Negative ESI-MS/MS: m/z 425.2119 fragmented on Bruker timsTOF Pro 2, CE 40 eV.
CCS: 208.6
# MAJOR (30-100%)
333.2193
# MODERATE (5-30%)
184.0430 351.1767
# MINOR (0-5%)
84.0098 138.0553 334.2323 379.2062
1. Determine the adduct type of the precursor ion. [M+HCOO]-
2. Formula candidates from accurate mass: C20H32N2O3S (+0.9 ppm), C18H34FO5P (+2.4 ppm), C17H30F6O2 (-3.4 ppm), C18H37O4PS (-3.5 ppm), C15H30F2N6OS (-8.7 ppm); 51 CHNOPSFCl formulas within 10 ppm
3. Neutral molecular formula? C20H32N2O3S
4. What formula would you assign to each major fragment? 351.1767 C18H27N2O3S-, 333.2193 C19H29N2O3-, 184.0430 C8H10NO2S-, 138.0553 C7H8NO2-
5. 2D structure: CCC(C)(C)C1CCC(NC(=O)CN2C(=O)CC3(CCSC3)C2=O)CC1
